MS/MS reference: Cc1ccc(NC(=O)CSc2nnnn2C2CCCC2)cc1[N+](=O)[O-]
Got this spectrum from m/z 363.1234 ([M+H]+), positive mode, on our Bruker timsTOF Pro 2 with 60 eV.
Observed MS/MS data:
| m/z | rel. int. | ion |
|---|---|---|
| 77.039 | 326 | C6H5+ |
| 78.034 | 152 | C5H4N+ |
| 78.046 | 169 |  |
| 80.050 | 226 | C5H6N+ |
| 87.002 | 307 |  |
| 90.047 | 196 | C7H6+ |
| 91.055 | 141 | C7H7+ |
| 104.050 | 718 | C7H6N+ |
| 105.058 | 583 | C7H7N+ |
| 106.066 | 271 | C7H8N+ |
| 107.074 | 294 | C7H9N+ |
| 115.008 | 432 | C2H3N4S+ |
| 118.066 | 291 | C8H8N+ |
| 119.073 | 362 | C8H9N+ |
| 134.061 | 169 | C8H8NO+ |
| 136.022 | 166 |  |
| 137.019 | 366 |  |
| 147.063 | 109 |  |
| 150.038 | 999 | C8H8NS+ |
| 153.025 | 166 | C5H5N4S+ |
